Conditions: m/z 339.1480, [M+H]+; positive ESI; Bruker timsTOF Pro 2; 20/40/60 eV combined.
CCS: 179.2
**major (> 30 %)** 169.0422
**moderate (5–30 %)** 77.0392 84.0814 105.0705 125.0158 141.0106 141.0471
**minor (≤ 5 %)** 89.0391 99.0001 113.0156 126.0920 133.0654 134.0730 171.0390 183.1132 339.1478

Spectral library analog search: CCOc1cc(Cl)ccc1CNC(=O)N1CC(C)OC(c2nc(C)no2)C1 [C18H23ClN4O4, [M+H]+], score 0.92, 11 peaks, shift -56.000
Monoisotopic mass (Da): 338.1397
Which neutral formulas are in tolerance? C17H23ClN2O3 (+3.0 ppm), C9H20FN8O3P (+8.1 ppm), C18H18N4O3 (+8.4 ppm), C18H26O2S2 (+9.8 ppm), C14H25Cl2FN4 (-9.8 ppm); 54 CHNOPSFCl formulas within 10 ppm
Which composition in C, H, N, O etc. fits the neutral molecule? C17H23ClN2O3
double_bond_equivalents: 7
Propose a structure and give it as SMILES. CCOc1cc(Cl)ccc1CNC(=O)C1(C)CCN(C(C)=O)C1
